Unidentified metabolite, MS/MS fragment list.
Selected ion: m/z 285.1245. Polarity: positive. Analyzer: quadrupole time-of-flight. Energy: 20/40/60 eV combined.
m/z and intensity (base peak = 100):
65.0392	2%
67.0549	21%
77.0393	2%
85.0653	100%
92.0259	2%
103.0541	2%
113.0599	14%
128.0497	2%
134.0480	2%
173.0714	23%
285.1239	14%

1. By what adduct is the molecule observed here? [M+H]+
2. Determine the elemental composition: C16H16N2O3
3. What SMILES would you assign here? c1(C2CCOCC2)nc(-c2cccc(OCC#C)c2)no1
